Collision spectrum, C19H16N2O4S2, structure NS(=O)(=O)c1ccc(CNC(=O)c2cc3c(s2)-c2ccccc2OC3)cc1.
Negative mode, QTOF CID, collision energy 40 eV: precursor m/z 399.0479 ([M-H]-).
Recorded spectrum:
HIGH (>30%)	156.013,187.023,211.019
MID (5-30%)	141.034,161.007
LOW (<5%)	80.981,92.052,399.047
CCS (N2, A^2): 203.4
